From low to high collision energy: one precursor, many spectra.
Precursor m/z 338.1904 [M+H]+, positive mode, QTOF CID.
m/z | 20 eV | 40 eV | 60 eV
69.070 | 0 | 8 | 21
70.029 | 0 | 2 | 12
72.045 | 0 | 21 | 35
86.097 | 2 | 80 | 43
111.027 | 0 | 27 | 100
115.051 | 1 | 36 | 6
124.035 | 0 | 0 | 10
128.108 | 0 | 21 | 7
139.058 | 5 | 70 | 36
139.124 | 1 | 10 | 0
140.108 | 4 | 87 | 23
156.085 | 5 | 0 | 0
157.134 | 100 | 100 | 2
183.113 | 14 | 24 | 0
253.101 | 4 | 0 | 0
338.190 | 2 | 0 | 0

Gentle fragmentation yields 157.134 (C8H17N2O+) as the main ion, while stronger fragmentation makes 111.027 (C6H7S+) the main ion.
{"fragments": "183.113 C9H15N2O2+; 157.134 C8H17N2O+; 140.108 C8H14NO+; 139.124 C8H15N2+; 139.058 C8H11S+; 128.108 C7H14NO+; 115.051 C4H7N2O2+; 111.027 C6H7S+", "formula": "C17H27N3O2S", "smiles": "Cc1ccc(CC(C)NC(=O)NCCC(=O)NC2CCCC2)s1"}
